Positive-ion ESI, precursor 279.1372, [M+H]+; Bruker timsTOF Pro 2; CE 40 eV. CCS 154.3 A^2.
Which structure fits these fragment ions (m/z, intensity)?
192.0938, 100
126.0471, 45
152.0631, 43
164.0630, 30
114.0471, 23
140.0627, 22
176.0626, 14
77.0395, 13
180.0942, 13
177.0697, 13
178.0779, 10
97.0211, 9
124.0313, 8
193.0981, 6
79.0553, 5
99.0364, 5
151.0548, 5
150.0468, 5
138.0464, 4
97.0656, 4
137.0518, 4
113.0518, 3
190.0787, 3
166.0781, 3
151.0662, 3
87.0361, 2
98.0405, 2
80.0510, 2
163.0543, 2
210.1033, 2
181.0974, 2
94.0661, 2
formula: C12H15FN6O
smiles: c1nc(N2CCCC(O)(Cn3ccnn3)C2)ncc1F
